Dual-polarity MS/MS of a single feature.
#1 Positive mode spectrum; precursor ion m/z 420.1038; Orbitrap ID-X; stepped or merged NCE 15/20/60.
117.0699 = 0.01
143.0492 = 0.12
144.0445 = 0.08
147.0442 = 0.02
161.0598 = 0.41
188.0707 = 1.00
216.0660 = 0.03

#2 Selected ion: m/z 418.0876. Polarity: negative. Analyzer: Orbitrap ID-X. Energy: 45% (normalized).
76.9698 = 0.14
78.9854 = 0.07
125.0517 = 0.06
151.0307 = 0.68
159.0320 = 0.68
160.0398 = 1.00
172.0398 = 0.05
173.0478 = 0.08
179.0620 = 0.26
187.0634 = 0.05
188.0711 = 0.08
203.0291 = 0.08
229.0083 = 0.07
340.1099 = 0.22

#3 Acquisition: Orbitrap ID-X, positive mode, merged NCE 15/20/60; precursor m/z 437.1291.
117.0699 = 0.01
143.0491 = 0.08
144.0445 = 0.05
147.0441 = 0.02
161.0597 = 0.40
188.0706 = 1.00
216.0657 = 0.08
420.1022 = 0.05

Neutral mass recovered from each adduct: 419.0965 from 420.1038 as [M+H]+; 419.0949 from 418.0876 as [M-H]-; 419.0953 from 437.1291 as [M+NH4]+.
So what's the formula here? C19H18FN3O5S. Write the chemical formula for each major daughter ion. from the [M+NH4]+ precursor, 420.1022 C19H19FN3O5S+; 216.0657 C12H10NO3+; 188.0706 C11H10NO2+; 144.0445 C9H6NO+; 143.0491 C10H7O+. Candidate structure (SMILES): Cc1ccc2c(c1)C(=O)N(C(C)C(=O)Nc1ccc(F)c(NS(C)(=O)=O)c1)C2=O.
